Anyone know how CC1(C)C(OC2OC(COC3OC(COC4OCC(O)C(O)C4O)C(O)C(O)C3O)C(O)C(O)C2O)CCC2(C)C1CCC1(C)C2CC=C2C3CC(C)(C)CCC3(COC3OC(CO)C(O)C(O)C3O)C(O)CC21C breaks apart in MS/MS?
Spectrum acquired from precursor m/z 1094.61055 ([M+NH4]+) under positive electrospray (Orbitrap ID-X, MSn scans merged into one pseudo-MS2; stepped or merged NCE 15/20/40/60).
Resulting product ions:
69.03334 21
73.02828 24
85.02832 45
95.08544 33
97.02836 25
115.03886 31
145.04955 46
163.06019 39
259.08123 33
295.10287 92
325.11341 100
405.35286 41
407.36827 54
423.36291 94
441.37354 27
585.41645 18
